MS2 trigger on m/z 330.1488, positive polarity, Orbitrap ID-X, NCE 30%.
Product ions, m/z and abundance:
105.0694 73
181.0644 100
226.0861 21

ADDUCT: [M+H]+
CANDIDATE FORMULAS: C22H19NO2 (-0.2 ppm), C14H29ClFNS2 (+0.4 ppm), C14H23N3O4S (+1.8 ppm); 24 CHNOPSFCl formulas within 5 ppm
FORMULA: C22H19NO2
FRAGMENTS: 226.0861 C14H12NO2+; 181.0644 C13H9O+; 105.0694 C8H9+
SMILES: CC(NC(=O)C1c2ccccc2Oc2ccccc21)c1ccccc1
